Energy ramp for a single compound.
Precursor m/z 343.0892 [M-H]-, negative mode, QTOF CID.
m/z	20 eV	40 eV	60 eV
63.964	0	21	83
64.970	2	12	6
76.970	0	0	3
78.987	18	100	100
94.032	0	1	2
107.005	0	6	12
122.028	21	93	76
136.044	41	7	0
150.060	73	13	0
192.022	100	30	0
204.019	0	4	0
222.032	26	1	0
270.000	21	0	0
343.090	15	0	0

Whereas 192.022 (C10H7ClNO-) is the most intense fragment under gentle conditions, 78.987 (CH3O2S-) prevails under harsh ones.
Fragment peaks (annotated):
270.000 C11H9ClNO3S-, 192.022 C10H7ClNO-, 150.060 C5H12NO2S-, 136.044 C4H10NO2S-, 122.028 C3H8NO2S-, 107.005 C2H5NO2S-, 78.987 CH3O2S-, 64.970 HO2S-
Determine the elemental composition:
C15H21ClN2O3S
Inferred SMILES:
CCN(CC)S(=O)(=O)CC(=O)NC1CC1c1cccc(Cl)c1
Compound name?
N-[2-(3-chlorophenyl)cyclopropyl]-2-(diethylsulfamoyl)acetamide
